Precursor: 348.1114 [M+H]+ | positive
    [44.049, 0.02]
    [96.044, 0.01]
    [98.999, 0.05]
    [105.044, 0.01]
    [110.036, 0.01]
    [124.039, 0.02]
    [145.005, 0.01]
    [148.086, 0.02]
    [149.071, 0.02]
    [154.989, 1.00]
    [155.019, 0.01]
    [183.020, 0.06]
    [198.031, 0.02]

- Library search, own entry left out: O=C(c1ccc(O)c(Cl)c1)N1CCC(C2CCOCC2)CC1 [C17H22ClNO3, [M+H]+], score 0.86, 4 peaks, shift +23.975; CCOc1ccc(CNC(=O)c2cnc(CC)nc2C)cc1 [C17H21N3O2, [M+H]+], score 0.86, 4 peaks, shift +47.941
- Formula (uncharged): C17H18ClN3O3
- Annotate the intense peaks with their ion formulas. 183.020 C9H8ClO2+, 154.989 C7H4ClO2+, 98.999 C5H4Cl+
- How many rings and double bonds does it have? 10
- Annotated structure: c1cccnc1C(=O)NCCNC(=O)c1ccc(OCC)c(Cl)c1
- Instrument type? Orbitrap ID-X
- CE: NCE 60%
